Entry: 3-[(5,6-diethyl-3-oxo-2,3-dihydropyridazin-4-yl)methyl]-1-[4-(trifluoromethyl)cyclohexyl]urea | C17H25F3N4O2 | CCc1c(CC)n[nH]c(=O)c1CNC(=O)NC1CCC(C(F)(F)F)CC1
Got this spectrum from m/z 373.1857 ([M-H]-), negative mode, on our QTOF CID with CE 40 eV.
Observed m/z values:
151.075: 0.03, 151.088: 0.13, 163.088: 0.02, 164.096: 0.03, 180.115: 1.00
Ion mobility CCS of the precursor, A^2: 188.2
